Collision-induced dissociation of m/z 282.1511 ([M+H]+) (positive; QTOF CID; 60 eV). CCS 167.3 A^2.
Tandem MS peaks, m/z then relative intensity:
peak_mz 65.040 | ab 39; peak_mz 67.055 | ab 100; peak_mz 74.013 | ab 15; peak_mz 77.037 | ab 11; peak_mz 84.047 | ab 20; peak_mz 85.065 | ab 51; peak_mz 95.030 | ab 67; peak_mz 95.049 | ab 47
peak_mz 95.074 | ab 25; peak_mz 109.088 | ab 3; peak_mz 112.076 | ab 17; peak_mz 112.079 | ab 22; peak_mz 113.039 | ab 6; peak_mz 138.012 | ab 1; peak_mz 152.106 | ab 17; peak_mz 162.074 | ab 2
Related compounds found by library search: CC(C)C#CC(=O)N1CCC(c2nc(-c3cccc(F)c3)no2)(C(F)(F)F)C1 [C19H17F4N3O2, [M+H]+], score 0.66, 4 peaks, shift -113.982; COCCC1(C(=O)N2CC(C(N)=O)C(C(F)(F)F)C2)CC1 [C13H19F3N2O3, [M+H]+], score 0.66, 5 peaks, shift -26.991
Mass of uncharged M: 281.1427
Which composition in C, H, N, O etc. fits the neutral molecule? C15H20FNO3
Formula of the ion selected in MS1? C15H21FNO3+
Annotate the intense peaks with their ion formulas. 95.030 C6H4F+; 85.065 C5H9O+; 67.055 C5H7+
Common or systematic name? N-[2-(4-fluorophenoxy)propyl]oxane-4-carboxamide
Identify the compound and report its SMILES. CC(CNC(=O)C1CCOCC1)Oc1ccc(F)cc1
